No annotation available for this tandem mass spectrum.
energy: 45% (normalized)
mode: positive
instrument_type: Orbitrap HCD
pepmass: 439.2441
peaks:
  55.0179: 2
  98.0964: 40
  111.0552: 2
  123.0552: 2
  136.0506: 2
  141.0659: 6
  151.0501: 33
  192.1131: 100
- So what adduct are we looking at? [M+H]+
- Proposed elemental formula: C23H30N6O3
- Structure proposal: Cc1cc(=O)n(CC(=O)N2CCC(COc3ccc4nc(C(C)(C)C)cn4n3)CC2)cn1
